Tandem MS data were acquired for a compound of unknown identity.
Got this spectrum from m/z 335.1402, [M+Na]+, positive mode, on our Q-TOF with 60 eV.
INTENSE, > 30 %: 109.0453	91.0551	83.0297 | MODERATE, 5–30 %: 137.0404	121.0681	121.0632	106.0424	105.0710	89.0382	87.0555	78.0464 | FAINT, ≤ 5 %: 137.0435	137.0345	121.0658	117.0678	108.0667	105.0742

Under [M+Na]+, neutral M equals 335.1402 - 22.9892 = 312.1510 Da.
Accurate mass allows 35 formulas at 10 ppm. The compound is C15H24N2O3S (+0.7 ppm, 5 rings plus double bonds).
So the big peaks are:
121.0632 C6H10NaO+, loss of C9H14N2O2S
109.0453 C2H9N2OS+, loss of C13H15NaO2
105.0710 C8H9+, loss of C7H15N2NaO3S
91.0551 C7H7+, loss of C8H17N2NaO3S; benzyl/tropylium
89.0382 C7H5+, loss of C8H19N2NaO3S
87.0555 C3H7N2O+, loss of C12H17NaO2S
78.0464 C6H6+, loss of C9H18N2NaO3S
Conclusion: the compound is CC(C)CC(NC(=O)NCCS(C)(=O)=O)c1ccccc1, formula C15H24N2O3S.
